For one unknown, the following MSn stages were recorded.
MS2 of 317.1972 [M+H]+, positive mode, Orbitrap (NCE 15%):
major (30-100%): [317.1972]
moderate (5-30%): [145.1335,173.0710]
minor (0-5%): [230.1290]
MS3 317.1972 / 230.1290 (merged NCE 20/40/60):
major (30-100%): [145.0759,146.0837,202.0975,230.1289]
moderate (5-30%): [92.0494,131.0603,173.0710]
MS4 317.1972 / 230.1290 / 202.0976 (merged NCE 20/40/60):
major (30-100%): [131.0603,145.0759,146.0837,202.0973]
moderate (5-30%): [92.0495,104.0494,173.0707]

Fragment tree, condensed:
C17H25N4O2+, minus C4H9NO gives C13H16N3O+, minus C2H4 gives C11H12N3O+
formula: C17H24N4O2
smiles: Cc1nc2ccccc2n1CC(=O)NCCCN1CCOCC1
